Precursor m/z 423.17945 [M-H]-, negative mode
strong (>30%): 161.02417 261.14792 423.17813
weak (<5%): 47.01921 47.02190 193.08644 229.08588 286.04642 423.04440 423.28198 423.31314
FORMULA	C25H28O6
PRECURSOR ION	C25H27O6-
NP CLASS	Shikimates and Phenylpropanoids > Isoflavonoids > Isoflavanones
NAME	Orientanol E
SMILES	c1(CC=C(C)C)c(O)c(CC=C(C)C)c2c(c1O)C(=O)C(c1ccc(O)cc1O)CO2
INSTRUMENT	Orbitrap ID-X
COLLISION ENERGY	NCE 20%
